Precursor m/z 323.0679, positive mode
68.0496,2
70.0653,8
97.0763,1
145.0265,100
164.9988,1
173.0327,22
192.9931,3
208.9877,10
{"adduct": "[M+H]+", "candidate_formulas": "C16H15ClO5 (-0.6 ppm), C12H13F3N2O3S (+2.3 ppm), C17H10F4O2 (-3.3 ppm), C6H14Cl2F2N8O (-9.1 ppm); 96 CHNOPSFCl formulas within 10 ppm", "formula": "C12H13F3N2O3S", "precursor_ion": "C12H14F3N2O3S+", "fragments": "208.9877 C7H4F3O2S+, 145.0265 C7H4F3+, 70.0653 C4H8N+", "smiles": "C=CCN(CC(N)=O)S(=O)(=O)c1cccc(C(F)(F)F)c1", "instrument": "Bruker timsTOF Pro 2", "collision_energy": "40 eV", "ccs": "166.4"}
